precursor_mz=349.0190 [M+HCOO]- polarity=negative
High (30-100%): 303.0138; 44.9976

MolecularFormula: C14H13BrN2O. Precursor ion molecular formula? C15H14BrN2O3-. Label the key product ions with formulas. 303.0138 C14H12BrN2O-. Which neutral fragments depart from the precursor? CH2O2 (formic acid from the adduct) to 303.0138. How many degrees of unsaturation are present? 9. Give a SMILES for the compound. c1ccc(CNC(=O)c2ccc(C)c(Br)c2)cn1. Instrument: Orbitrap ID-X. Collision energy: NCE 15%.
